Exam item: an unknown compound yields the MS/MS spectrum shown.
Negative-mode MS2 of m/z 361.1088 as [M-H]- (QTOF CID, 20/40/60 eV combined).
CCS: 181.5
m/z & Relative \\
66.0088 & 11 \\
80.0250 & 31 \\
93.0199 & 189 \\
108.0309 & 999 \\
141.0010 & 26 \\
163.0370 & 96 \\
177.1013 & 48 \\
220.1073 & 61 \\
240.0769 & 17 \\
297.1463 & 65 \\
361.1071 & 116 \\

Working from [M-H]-: M = 361.1088 + 1.0073 = 362.1161 Da.
Tolerance 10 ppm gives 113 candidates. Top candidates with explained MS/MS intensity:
C15H18N6O3S -0.1 ppm, 100%
C11H23FN2O8S +0.4 ppm, 98%
C12H19FN6O4S -3.2 ppm, 100%
Result: C15H18N6O3S (-0.1 ppm, RDBE 10). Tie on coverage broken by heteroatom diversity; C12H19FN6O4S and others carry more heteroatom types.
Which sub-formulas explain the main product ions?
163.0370 C5H3N6O-, loss of C10H14O2S
108.0309 C3H2N5-, loss of C12H15NO3S
Product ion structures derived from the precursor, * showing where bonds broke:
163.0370 *NC(*)c1nc(-c2nnc[nH]2)no1
Compound: CC(C)(C)C(NS(=O)(=O)c1ccccc1)c1nc(-c2nnc[nH]2)no1; Formula: C15H18N6O3S
